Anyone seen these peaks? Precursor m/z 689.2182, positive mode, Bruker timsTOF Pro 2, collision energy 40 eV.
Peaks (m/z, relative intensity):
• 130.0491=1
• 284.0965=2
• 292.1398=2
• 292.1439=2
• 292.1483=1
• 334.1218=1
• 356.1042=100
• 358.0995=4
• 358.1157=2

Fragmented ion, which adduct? [2M+Na]+
Empirical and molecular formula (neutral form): C16H19N3O3S
Annotate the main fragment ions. 356.1042 C16H19N3NaO3S+
Present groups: amide, sulfonamide, benzene ring, pyridine
Tentative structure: CC(=O)Nc1cc(C)c(S(=O)(=O)Nc2ccc(C)cn2)c(C)c1
Assigned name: N-{3,5-dimethyl-4-[(5-methylpyridin-2-yl)sulfamoyl]phenyl}acetamide
